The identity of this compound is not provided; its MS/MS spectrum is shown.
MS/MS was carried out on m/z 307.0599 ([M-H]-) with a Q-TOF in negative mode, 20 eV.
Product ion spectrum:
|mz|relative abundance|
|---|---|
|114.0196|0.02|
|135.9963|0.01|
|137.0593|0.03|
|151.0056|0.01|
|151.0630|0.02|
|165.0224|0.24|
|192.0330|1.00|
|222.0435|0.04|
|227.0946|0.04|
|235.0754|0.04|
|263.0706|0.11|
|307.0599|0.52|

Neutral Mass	308.0676
Precursor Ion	C13H12ClN4O3-
Neutral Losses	CO2 (carbon dioxide) to 263.0706
Formula	C13H13ClN4O3
Rdbe	9
Smiles	Cc1nn(-c2cccc(Cl)c2)nc1C(=O)NC(C)C(=O)O
